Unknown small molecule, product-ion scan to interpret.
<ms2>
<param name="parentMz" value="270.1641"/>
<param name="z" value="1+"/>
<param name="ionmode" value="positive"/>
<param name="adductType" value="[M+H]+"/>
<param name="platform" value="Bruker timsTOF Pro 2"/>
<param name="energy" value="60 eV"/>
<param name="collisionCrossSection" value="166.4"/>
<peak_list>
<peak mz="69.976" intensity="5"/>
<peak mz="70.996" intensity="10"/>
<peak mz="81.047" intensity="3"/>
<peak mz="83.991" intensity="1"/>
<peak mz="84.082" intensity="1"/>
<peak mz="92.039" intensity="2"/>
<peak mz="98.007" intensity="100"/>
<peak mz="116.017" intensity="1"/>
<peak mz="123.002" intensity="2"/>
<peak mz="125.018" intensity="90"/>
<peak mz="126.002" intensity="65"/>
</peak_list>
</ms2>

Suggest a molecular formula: C13H23N3OS
Structure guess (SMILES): CCC(C)C(CN(C)C)NC(=O)c1cc(C)sn1
Name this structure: N-[(2S,3S)-1-(dimethylamino)-3-methylpentan-2-yl]-5-methyl-1,2-thiazole-3-carboxamide
